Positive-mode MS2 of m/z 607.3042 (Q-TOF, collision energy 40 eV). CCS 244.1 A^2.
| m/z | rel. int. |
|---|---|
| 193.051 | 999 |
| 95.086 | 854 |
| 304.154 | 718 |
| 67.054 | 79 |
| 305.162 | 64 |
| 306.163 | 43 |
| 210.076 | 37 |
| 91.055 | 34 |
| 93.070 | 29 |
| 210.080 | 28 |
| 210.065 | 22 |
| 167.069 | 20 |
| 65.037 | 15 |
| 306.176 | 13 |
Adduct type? [2M+H]+
Composition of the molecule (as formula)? C17H21NO4
Contained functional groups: amide; methoxy; benzene ring
Molecular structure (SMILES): COc1cc(C(=O)NC(C2CC2)C2CC2)cc2c1OCCO2
